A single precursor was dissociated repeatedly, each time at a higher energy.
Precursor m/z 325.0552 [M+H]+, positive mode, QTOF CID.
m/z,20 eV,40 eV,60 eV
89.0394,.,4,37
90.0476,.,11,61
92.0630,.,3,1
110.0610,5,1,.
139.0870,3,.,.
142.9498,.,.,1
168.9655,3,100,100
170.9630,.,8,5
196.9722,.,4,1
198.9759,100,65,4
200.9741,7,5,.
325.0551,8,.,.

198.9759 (C8H8BrO+) rules the low-energy spectrum, and 168.9655 (C7H6Br+) rules the high-energy one.
Exercise: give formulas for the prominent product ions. 198.9759 C8H8BrO+; 168.9655 C7H6Br+; 90.0476 C7H6+; 89.0394 C7H5+. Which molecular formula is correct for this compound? C14H17BrN2O2. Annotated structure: C1CC12CN(C(=O)NCc1ccc(Br)cc1OC)C2.
